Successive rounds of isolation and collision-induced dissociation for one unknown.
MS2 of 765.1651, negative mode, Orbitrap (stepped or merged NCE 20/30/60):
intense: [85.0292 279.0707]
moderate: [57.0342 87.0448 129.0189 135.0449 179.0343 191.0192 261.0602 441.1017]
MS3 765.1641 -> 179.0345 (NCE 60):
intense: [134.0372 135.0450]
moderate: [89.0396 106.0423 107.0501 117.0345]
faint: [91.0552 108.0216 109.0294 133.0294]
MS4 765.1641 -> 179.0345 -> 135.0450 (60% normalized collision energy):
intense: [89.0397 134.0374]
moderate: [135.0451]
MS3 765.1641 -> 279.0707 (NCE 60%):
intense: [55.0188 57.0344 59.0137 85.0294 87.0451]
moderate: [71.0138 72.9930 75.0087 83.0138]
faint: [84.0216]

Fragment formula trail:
C37H33O18- -(C28H26O14)-> C9H7O4- -(CO2)-> C8H7O2-
Ion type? [M-H]-. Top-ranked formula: C37H34O18. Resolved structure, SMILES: CC(C)C(=O)OC(C(=O)O)C(OC(=O)C=Cc1ccc(O)c(O)c1)C(OC(=O)C=Cc1ccc(O)c(O)c1)C(OC(=O)C=Cc1ccc(O)c(O)c1)C(=O)O.
